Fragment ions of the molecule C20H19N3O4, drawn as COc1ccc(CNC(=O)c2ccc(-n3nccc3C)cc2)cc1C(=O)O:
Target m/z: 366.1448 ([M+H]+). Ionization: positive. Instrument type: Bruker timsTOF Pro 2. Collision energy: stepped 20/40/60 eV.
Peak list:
- 165.0553 100 = C9H9O3+
- 133.0290 59 = C8H5O2+
- 348.1348 41 = C20H18N3O3+
- 185.0716 35 = C11H9N2O+
- 366.1454 17 = C20H20N3O4+
- 105.0340 14 = C7H5O+
- 77.0390 11 = C6H5+
- 157.0763 6 = C10H9N2+
- 158.0838 4 = C10H10N2+
- 116.0499 4 = C8H6N+
- 130.0654 2
